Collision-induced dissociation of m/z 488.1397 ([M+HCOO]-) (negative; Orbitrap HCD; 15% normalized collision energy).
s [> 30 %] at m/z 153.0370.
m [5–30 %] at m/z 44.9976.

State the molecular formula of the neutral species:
C24H21N5O2S
Elemental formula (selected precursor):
C25H22N5O4S-
Structure, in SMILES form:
COc1cccc(CSc2nc3nccnc3c(=O)n2CCc2c[nH]c3ccccc23)c1
What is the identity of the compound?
3-[2-(1H-INDOL-3-YL)ETHYL]-2-[(3-METHOXYBENZYL)SULFANYL]-4(3H)-PTERIDINONE
